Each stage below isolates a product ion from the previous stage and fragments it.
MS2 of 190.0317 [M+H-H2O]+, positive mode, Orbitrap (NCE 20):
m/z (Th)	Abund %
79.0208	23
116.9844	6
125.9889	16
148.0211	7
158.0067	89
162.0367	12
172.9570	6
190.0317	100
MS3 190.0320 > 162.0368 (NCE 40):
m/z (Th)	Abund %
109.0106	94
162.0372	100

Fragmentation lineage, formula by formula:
C10H8NOS+ -(CO)-> C9H8NS+
1. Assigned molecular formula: C10H9NO2S
2. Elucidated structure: O=C(O)CCc1nc2ccccc2s1
